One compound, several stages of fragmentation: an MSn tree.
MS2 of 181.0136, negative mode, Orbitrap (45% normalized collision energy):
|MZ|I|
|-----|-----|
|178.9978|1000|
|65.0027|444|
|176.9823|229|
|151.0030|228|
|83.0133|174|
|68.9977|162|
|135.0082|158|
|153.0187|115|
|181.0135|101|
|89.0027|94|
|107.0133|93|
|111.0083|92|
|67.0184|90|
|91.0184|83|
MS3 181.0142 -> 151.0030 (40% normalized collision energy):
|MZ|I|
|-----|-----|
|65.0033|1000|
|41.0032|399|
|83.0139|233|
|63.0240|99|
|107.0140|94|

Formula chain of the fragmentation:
C8H5O5- -(CH2O)-> C7H3O4-
Which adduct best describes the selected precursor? [M-H]-. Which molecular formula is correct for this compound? C8H6O5. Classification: Phenols. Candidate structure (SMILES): O=Cc1c(O)cc(O)c(C=O)c1O. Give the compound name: 2,4,6-Trihydroxyisophthalaldehyde. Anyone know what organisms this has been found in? Eucalyptus globulus, Bruguiera sexangula, Bruguiera exaristata.
